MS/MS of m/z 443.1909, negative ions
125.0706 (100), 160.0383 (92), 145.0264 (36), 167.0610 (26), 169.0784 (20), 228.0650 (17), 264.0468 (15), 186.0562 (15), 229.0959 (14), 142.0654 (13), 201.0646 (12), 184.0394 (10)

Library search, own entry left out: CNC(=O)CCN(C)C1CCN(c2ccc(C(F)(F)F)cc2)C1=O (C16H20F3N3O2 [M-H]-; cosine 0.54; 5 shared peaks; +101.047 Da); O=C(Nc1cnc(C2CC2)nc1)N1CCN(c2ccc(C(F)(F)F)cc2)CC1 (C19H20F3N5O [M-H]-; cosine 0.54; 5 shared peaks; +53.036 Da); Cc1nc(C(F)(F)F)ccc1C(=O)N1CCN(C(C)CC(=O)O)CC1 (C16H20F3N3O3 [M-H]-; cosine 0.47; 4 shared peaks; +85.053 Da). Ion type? [M+HCOO]-. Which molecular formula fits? C19H25F3N4O2. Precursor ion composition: C20H26F3N4O4-. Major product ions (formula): 160.0383 C7H5F3N-, 145.0264 C7H4F3-, 125.0706 C6H9N2O-. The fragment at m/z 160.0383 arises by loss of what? C13H21N3O4. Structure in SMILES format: CC(=O)N1CCC(NC(=O)NC2CCN(c3ccccc3C(F)(F)F)C2)CC1. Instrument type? Bruker timsTOF Pro 2. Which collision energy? 60 eV. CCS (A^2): 204.4.
